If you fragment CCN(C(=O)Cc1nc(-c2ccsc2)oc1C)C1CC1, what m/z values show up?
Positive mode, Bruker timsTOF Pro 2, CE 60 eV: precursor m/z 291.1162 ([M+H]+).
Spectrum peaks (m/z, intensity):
strong (>30%): 110.006
medium (5-30%): 110.990 178.033 [C9H8NOS+]
weak (<5%): 82.995 [C4H3S+] 86.097 [C5H12N+]
CCS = 168.6
